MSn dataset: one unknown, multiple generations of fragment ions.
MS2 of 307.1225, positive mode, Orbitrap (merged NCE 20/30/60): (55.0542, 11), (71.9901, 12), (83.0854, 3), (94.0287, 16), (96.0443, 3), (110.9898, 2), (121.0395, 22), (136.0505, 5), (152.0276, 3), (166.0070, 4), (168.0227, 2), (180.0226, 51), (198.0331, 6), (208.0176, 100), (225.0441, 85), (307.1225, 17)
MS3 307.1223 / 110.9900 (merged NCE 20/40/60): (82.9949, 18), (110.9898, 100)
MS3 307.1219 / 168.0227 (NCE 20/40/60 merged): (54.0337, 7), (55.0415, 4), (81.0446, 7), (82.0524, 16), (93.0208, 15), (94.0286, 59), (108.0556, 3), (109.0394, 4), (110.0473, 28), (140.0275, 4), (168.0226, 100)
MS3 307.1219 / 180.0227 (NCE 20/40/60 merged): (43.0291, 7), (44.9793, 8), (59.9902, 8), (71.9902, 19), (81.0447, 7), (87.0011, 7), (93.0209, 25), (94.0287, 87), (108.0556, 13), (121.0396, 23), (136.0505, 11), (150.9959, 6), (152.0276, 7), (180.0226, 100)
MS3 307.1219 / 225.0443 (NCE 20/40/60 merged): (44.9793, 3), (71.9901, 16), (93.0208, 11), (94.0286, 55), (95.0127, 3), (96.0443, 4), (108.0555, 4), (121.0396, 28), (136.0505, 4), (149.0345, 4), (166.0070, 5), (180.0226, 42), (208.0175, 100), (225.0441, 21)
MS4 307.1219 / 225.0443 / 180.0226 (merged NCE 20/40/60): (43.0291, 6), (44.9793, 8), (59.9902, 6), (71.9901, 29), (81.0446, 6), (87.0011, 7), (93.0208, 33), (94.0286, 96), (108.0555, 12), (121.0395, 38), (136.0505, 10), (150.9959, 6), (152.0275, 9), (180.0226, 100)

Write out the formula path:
C14H19N4O2S+, minus C8H13NO gives C6H6N3OS+
C14H19N4O2S+, minus C7H13NO gives C7H6N3OS+
C14H19N4O2S+, minus C6H10 gives C8H9N4O2S+, minus CH3NO gives C7H6N3OS+
1. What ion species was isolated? [M+H]+
2. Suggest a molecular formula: C14H18N4O2S
3. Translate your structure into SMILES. NC(=O)CSc1nnc(-c2ccco2)n1C1CCCCC1
